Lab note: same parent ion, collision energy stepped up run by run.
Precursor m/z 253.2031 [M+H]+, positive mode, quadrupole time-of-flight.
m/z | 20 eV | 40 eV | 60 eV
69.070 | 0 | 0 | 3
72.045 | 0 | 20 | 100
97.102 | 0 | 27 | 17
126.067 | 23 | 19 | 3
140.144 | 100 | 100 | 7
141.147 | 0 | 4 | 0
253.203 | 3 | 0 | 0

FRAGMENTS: 140.144 C9H18N+, 126.067 C5H8N3O+, 97.102 C7H13+
FORMULA: C13H24N4O
SMILES: CN(Cc1nnc(N(C)C)o1)CC1CCCCC1
